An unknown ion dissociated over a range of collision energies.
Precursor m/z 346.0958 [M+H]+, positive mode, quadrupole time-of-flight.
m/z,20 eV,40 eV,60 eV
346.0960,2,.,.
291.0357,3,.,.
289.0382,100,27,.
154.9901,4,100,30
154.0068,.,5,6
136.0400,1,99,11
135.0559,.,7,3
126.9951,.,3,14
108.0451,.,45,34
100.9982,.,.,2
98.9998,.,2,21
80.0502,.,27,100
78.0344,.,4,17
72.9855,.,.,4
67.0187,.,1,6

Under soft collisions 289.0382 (C14H10ClN2O3+) leads; under hard collisions 80.0502 (C5H6N+) leads.
Determine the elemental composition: C17H16ClN3O3. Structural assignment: Cn1ccc(C(=O)Nc2ccc(C(=O)NC3CC3)c(Cl)c2)cc1=O. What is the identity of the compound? N-[3-chloro-4-(cyclopropylcarbamoyl)phenyl]-1-methyl-2-oxo-1,2-dihydropyridine-4-carboxamide.
